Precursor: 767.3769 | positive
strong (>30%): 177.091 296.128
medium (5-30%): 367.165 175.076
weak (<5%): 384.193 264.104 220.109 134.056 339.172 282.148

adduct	[2M+H]+
neutral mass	383.1845
formula	C21H25N3O4
smiles	COc1cc(CNc2cccc(C(=O)N(C)CC(N)=O)c2)c2c(c1)CC(C)O2
instrument	Bruker timsTOF Pro 2
collision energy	40 eV
ccs	265.6
